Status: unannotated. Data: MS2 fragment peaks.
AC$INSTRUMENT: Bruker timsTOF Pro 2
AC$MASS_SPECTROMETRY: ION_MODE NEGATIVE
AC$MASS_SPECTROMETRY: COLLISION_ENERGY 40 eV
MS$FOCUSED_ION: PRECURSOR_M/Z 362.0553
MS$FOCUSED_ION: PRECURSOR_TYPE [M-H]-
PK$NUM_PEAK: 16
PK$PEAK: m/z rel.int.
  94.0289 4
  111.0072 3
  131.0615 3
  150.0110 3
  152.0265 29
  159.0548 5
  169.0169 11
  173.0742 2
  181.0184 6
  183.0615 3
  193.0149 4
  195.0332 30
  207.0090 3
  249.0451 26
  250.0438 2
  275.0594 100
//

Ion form [M-H]-; neutral M computed as 362.0553 + 1.0073 = 363.0626.
124 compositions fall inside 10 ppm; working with C16H14ClN3O5 (+1.0 ppm; RDBE 11).
Diagnostic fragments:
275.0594 C14H12ClN2O2-, loss of C2HNO3
249.0451 C12H10ClN2O2-, loss of C4H3NO3
195.0332 C9H8ClN2O-, loss of C7H5NO4
181.0184 C8H6ClN2O-, loss of C8H7NO4
169.0169 C7H6ClN2O-, loss of C9H7NO4
159.0548 C9H7N2O-, loss of C7H6ClNO4
152.0265 C8H7ClN-, loss of C8H6N2O5
Cleaved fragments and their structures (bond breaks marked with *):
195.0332 *c1ccc(Cl)c(N2CCNC2=O)c1
159.0548 *c1ccc(*)c(N2CCNC2=O)c1
The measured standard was 5-({[4-chloro-3-(2-oxoimidazolidin-1-yl)phenyl]formamido}methyl)furan-2-carboxylic acid (C16H14ClN3O5), SMILES O=C(NCc1ccc(C(=O)O)o1)c1ccc(Cl)c(N2CCNC2=O)c1.
